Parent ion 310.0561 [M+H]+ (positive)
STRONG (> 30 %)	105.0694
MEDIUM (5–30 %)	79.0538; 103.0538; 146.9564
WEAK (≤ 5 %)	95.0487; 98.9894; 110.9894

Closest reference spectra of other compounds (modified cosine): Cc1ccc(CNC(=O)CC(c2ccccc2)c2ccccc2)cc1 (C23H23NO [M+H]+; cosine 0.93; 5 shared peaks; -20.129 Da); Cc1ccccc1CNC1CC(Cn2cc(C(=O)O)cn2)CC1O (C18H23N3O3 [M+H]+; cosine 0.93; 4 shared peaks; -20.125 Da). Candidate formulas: C14H15NO3S2 (-1.7 ppm), C12H15ClF2NO2P (-2.8 ppm), C13H15Cl2F2NO (-3.4 ppm); 30 CHNOPSFCl formulas within 5 ppm. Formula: C14H15NO3S2. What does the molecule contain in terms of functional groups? amide; sulfone; benzene ring; thiophene. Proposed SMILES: C(CNC(=O)CS(=O)(=O)c1cccs1)c1ccccc1. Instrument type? Orbitrap ID-X. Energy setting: NCE 60.
